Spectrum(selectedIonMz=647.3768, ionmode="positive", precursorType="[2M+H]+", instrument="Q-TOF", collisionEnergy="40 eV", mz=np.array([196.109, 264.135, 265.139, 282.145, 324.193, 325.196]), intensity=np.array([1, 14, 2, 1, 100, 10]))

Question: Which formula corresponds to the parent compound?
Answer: C16H25N3O4
Question: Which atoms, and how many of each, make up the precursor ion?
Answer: C32H51N6O8+
Question: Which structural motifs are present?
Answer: ester, methoxy
Question: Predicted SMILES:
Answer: COC(=O)C1CCc2nnc(C3(OC(C)C)CCOC3)n2CC1
